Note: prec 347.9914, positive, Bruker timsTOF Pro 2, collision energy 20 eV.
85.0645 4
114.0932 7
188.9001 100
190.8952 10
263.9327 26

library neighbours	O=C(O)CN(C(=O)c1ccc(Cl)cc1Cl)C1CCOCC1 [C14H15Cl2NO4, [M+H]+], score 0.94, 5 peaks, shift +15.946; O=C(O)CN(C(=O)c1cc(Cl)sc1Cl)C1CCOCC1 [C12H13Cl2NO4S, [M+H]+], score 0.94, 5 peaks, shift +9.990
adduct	[M+H]+
neutral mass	346.9827
formula	C12H14BrNO4S
precursor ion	C12H15BrNO4S+
smiles	O=C(O)CN(C(=O)c1sccc1Br)C1CCOCC1
